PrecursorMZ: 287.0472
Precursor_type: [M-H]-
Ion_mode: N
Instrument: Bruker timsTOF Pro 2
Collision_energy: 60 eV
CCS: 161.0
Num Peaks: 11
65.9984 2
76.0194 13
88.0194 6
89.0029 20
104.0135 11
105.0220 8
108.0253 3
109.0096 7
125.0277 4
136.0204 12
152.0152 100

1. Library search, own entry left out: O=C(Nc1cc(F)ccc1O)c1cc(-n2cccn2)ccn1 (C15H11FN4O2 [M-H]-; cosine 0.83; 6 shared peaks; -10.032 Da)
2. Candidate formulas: C14H9FN2O4 (-0.6 ppm), C17H8N2O3 (+3.4 ppm), C12H14FO5P (-6.3 ppm), C8H11F3N2O6 (-8.5 ppm), C17H11ClF2 (+9.5 ppm); 55 CHNOPSFCl formulas within 10 ppm
3. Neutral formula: C14H9FN2O4
4. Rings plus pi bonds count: 11
5. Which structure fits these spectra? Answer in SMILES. O=C(Nc1cc(F)ccc1O)c1ncoc1-c1ccco1
